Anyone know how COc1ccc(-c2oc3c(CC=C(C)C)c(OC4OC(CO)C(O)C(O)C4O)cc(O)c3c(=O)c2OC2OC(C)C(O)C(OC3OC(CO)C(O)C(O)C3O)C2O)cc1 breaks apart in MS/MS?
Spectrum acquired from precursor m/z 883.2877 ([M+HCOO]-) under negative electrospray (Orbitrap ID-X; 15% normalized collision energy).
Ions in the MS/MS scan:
**DOMINANT [above 30% of base peak]** 675.2289 [C33H39O15-]
**INTERMEDIATE [5-30%]** 367.1180 [C21H19O6-]
**MINOR [below 5%]** 676.2349 [C33H40O15-]
